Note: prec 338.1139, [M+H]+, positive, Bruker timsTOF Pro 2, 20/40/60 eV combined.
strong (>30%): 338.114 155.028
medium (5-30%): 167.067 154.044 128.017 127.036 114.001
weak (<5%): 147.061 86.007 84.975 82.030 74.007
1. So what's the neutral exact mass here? 337.1060
2. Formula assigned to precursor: C16H18F2N3OS+
3. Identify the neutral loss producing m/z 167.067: C6H9N3OS
4. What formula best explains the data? C16H17F2N3OS
5. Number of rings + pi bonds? 9
6. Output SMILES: CNc1snc(C)c1C(=O)NC1CC(c2ccc(F)cc2F)C1
7. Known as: 3-methyl-5-(methylamino)-N-[(1r,3r)-3-(2,4-difluorophenyl)cyclobutyl]-1,2-thiazole-4-carboxamide
